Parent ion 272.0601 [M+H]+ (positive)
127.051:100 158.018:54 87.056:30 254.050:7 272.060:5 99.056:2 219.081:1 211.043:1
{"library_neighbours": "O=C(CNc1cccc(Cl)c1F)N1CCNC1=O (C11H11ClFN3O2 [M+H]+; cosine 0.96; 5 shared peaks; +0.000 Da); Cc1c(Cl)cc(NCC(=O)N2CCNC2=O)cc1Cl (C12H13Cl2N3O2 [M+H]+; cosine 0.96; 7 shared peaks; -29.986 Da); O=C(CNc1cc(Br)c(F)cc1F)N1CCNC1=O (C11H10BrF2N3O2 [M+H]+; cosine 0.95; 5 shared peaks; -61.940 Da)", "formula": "C11H11ClFN3O2", "fragments": "158.018 C7H6ClFN+, 127.051 C5H7N2O2+, 87.056 C3H7N2O+", "groups": "amide; imide; aniline nitrogen; urea; benzene ring; aryl fluoride; aryl chloride", "name": "1-{2-[(3-chloro-4-fluorophenyl)amino]acetyl}imidazolidin-2-one", "smiles": "c1cc(NCC(=O)N2CCNC2=O)cc(Cl)c1F", "instrument": "Bruker timsTOF Pro 2", "collision_energy": "20 eV", "ccs": "159.2"}
